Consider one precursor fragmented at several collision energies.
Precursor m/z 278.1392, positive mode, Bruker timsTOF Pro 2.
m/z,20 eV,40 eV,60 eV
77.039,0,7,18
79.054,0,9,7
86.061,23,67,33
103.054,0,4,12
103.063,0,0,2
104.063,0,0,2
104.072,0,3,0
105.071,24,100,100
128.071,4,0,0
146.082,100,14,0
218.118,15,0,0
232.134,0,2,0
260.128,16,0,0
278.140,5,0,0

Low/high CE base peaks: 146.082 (C6H12NO3+) / 105.071 (C8H9+).
1. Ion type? [M+H]+
2. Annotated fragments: 260.128 C15H18NO3+, 218.118 C13H16NO2+, 146.082 C6H12NO3+, 105.071 C8H9+, 103.054 C8H7+, 86.061 C4H8NO+, 77.039 C6H5+
3. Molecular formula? C15H19NO4
4. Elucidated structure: Cc1ccc(CC(=O)N2CCOCC2CC(=O)O)cc1
5. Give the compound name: 2-{4-[2-(4-methylphenyl)acetyl]morpholin-3-yl}acetic acid
